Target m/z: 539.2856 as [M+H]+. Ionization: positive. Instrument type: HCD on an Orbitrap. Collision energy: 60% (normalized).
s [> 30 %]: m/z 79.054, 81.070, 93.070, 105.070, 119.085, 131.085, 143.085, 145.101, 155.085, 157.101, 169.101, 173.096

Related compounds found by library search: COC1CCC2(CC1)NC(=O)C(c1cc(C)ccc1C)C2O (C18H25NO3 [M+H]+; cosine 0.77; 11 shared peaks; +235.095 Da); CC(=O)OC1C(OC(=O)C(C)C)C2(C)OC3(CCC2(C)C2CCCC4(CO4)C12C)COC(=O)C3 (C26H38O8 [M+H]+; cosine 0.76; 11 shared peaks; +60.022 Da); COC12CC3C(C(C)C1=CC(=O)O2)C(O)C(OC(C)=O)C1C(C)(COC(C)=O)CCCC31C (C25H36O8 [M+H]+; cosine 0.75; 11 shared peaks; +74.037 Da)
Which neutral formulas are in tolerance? C28H42O10 (+1.0 ppm), C15H43N10O7PS (+1.6 ppm), C33H44ClO2P (+2.9 ppm), C30H48ClO2PS (-3.3 ppm); 138 CHNOPSFCl formulas within 5 ppm
Which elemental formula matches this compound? C28H42O10
